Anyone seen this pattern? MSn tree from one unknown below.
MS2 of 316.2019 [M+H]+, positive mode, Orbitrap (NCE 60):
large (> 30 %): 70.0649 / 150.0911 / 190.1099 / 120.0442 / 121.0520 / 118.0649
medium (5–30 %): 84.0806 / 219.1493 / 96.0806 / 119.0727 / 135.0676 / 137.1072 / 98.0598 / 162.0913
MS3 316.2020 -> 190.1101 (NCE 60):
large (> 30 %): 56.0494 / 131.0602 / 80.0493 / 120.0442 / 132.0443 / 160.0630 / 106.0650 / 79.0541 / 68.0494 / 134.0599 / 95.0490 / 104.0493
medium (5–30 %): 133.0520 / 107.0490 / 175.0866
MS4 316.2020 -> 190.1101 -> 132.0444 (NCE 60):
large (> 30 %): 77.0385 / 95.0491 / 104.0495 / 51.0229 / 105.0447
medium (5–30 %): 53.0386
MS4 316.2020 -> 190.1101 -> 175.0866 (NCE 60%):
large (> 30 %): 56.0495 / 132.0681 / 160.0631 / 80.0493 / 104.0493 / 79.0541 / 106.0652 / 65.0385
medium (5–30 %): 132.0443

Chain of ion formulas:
C18H26N3O2+ -(C7H12NO)-> C11H14N2O+ -(C3H8N)-> C8H6NO+
C18H26N3O2+ -(C7H12NO)-> C11H14N2O+ -(CH3)-> C10H11N2O+
- Formula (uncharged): C18H25N3O2
- Tentative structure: COc1ccccc1N1CCN(C2CCN(C3CC3)C2=O)CC1
